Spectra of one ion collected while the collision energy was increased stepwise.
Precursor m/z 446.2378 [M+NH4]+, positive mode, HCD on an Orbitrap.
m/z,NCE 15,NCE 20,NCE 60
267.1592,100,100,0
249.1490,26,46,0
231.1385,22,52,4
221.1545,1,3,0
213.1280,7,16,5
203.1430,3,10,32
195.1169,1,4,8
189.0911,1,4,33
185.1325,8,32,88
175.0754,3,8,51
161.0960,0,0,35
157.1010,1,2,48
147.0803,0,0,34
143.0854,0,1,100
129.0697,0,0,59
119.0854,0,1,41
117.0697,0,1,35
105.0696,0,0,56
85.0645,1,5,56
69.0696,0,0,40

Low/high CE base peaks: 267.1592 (C15H23O4+) / 143.0854 (C11H11+).
fragments	267.1592 C15H23O4+; 249.1490 C15H21O3+; 231.1385 C15H19O2+; 213.1280 C15H17O+; 203.1430 C14H19O+; 189.0911 C12H13O2+; 185.1325 C14H17+; 175.0754 C11H11O2+
formula	C21H32O9
smiles	C=C1C(=O)OC2CC(C)=C(C(C)CCCOC3OC(CO)C(O)C(O)C3O)C(O)C12
